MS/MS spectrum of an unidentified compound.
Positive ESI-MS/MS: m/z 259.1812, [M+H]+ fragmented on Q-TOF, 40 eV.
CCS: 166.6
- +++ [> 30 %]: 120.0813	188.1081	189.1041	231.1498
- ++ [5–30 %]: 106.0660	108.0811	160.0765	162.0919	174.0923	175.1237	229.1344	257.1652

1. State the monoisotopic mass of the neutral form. 258.1732
2. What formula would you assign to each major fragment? 231.1498 C14H19N2O+, 229.1344 C14H17N2O+, 189.1041 C11H13N2O+, 188.1081 C12H14NO+, 175.1237 C11H15N2+, 160.0765 C10H10NO+, 120.0813 C8H10N+, 106.0660 C7H8N+
3. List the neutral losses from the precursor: C2H4 (ethylene) to 231.1498
4. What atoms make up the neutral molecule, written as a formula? C16H22N2O
5. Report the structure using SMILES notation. CCCN1Cc2cccc(NC(=O)C3CCC3)c2C1
